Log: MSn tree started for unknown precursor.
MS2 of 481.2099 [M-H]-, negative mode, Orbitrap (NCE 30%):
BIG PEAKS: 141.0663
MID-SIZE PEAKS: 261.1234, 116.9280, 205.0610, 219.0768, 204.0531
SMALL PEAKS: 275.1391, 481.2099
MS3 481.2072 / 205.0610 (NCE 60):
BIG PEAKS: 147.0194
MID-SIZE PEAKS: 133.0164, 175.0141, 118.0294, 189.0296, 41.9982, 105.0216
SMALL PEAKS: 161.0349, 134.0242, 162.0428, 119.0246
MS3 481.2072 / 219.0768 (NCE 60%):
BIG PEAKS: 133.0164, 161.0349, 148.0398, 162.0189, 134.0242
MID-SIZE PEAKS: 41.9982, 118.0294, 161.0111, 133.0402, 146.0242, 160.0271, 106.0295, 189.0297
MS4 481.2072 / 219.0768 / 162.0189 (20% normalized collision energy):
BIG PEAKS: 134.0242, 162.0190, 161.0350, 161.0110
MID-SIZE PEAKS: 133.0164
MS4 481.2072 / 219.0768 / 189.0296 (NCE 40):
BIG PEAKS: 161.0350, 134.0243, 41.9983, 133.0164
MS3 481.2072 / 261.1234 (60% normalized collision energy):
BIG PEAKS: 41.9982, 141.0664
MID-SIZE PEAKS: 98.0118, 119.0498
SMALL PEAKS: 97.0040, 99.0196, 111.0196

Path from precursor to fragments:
C25H29N4O6-, minus C15H20N2O3 gives C10H9N2O3-
C25H29N4O6-, minus C14H18N2O3 gives C11H11N2O3-, minus C3H7N gives C8H4NO3-
C25H29N4O6-, minus C14H18N2O3 gives C11H11N2O3-, minus C2H6 gives C9H5N2O3-
C25H29N4O6-, minus C11H12N2O3 gives C14H17N2O3-
Which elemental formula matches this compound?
C25H30N4O6
Chemotaxonomic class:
Organic acids and derivatives > Carboxylic acids and derivatives > Amino acids, peptides, and analogues
SMILES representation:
COc1cc2ncn(CC(=O)NC(C(=O)NCCc3ccc(O)cc3)C(C)C)c(=O)c2cc1OC
